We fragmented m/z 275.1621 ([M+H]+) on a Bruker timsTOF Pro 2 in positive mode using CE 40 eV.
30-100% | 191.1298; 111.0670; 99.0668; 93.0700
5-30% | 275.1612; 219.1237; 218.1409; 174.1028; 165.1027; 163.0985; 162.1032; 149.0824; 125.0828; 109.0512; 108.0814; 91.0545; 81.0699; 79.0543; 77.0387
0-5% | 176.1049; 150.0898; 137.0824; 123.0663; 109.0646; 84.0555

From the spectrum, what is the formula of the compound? C13H18N6O
Assign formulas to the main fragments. 191.1298 C10H15N4+; 163.0985 C8H11N4+; 111.0670 C4H7N4+; 109.0512 C4H5N4+; 99.0668 C3H7N4+; 93.0700 C7H9+; 91.0545 C7H7+; 81.0699 C6H9+
The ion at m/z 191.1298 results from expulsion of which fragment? C3H4N2O
Double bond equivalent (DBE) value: 8
Structure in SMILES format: Cc1noc(C23CCCC2CN(c2ncnn2C)C3)n1
So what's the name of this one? 5-[(3aR,6aR)-2-(1-methyl-1H-1,2,4-triazol-5-yl)-octahydrocyclopenta[c]pyrrol-3a-yl]-3-methyl-1,2,4-oxadiazole
